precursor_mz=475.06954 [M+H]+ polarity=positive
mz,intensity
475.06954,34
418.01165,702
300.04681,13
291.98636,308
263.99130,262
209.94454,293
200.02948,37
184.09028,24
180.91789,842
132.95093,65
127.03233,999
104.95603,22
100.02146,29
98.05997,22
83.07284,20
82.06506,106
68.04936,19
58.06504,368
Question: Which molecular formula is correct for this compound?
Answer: C18H23ClN4O3S3
Question: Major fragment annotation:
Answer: 418.01165 C15H17ClN3O3S3+; 291.98636 C10H11ClNO3S2+; 263.99130 C9H11ClNO2S2+; 209.94454 C5H5ClNO2S2+; 180.91789 C4H2ClO2S2+; 127.03233 C5H7N2S+; 82.06506 C5H8N+; 58.06504 C3H8N+
Question: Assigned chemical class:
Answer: Piperidinecarboxylic acids and derivatives
Question: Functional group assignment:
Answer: amide; tertiary amine; sulfonamide; piperidine; thiophene; thiazole; aryl chloride
Question: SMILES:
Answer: CCN1CCc2nc(NC(=O)C3CCN(S(=O)(=O)c4ccc(Cl)s4)CC3)sc2C1
Question: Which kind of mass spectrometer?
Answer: Orbitrap ID-X
Question: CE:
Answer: merged NCE 20/30/60
